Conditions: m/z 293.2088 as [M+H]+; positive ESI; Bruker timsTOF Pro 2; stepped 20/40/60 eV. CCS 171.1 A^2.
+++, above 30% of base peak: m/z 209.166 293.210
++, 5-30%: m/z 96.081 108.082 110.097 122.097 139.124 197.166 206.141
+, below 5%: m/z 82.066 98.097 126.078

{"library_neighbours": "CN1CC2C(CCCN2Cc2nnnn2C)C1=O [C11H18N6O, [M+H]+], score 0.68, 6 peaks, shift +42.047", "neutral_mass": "292.2012", "candidate_formulas": "C14H24N6O (+1.2 ppm), C14H32N2S2 (+2.8 ppm), C13H28N2O5 (+5.8 ppm); 11 CHNOPSFCl formulas within 10 ppm", "formula": "C14H24N6O", "fragments": "209.166 C12H21N2O+; 206.141 C10H16N5+; 197.166 C11H21N2O+; 139.124 C8H15N2+; 122.097 C8H12N+; 110.097 C7H12N+; 108.082 C7H10N+; 96.081 C6H10N+", "groups": "amide, tertiary amine, piperidine", "smiles": "CC(C)C(=O)NC1CC12CCN(Cc1nnn(C)n1)CC2"}
